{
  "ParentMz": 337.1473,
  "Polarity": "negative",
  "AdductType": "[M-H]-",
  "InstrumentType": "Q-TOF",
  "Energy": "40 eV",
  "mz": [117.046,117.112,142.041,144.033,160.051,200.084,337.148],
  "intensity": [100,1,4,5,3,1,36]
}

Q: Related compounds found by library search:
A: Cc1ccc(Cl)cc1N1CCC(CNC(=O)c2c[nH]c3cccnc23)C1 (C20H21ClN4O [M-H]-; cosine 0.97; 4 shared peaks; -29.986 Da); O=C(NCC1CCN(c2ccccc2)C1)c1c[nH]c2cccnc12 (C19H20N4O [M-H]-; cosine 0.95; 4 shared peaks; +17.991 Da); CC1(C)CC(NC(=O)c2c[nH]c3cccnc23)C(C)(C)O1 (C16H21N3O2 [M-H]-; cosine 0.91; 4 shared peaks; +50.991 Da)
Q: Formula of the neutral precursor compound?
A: C19H19FN4O
Q: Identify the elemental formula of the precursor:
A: C19H18FN4O-
Q: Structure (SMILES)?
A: C1(CNC(=O)c2c[nH]c3cccnc23)CCN(c2ccccc2F)C1
